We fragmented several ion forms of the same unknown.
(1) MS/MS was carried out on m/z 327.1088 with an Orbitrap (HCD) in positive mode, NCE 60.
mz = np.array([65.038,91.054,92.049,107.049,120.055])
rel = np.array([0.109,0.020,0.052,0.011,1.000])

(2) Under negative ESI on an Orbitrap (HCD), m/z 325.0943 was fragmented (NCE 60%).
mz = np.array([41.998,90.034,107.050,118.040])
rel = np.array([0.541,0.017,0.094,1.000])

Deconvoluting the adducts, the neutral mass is 326.1015 from 327.1088 as [M+H]+; 326.1016 from 325.0943 as [M-H]-.
formula	C16H14N4O4
fragments	from the [M-H]- precursor, 107.050 C7H7O-; 41.998 CNO-
smiles	O=C(NC(C(=O)O)n1nnc2ccccc21)OCc1ccccc1
